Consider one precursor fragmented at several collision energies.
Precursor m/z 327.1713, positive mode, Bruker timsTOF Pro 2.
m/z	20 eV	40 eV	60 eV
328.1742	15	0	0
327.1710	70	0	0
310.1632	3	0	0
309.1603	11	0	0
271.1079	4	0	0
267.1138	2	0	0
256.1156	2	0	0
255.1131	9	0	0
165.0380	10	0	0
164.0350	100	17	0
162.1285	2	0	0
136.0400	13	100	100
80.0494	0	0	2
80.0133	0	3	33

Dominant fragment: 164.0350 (C8H6NO3+) at low energy, 136.0400 (C7H6NO2+) at high energy.
ADDUCT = [M+H]+
FRAGMENTS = 309.1603 C19H21N2O2+; 164.0350 C8H6NO3+; 136.0400 C7H6NO2+; 80.0133 C4H2NO+
FORMULA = C19H22N2O3
NAME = N-(4-methylphenyl)-N-(2-methylpropyl)-2H,3H-[1,4]dioxino[2,3-b]pyridine-6-carboxamide
SMILES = Cc1ccc(N(CC(C)C)C(=O)c2ccc3c(n2)OCCO3)cc1
